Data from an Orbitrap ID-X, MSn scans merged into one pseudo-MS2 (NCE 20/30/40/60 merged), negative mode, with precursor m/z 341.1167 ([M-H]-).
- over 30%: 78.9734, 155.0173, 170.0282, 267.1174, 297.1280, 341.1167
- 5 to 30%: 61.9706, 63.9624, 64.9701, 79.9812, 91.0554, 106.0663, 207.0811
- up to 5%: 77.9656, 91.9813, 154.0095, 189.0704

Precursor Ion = C15H21N2O5S-
Neutral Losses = CO2 (carbon dioxide) to 297.1280
Formula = C15H22N2O5S
Smiles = O1CCCN(CCNS(=O)(=O)c2ccc(C(=O)O)cc2C)CC1
